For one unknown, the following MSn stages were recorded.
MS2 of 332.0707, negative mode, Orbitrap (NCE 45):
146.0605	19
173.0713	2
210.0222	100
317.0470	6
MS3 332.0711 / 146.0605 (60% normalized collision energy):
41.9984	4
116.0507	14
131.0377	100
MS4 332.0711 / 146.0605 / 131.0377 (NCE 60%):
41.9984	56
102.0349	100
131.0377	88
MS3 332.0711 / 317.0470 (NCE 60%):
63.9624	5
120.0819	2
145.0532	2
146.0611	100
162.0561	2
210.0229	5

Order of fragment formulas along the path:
C15H14N3O4S-, minus C6H6N2O3S gives C9H8NO-, minus CH3 gives C8H5NO-
C15H14N3O4S-, minus CH3 gives C14H11N3O4S-
What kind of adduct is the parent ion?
[M-H]-
So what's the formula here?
C15H15N3O4S
Compound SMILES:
COc1ccc(NS(=O)(=O)c2ccc3c(c2)CC(=O)N3C)cn1
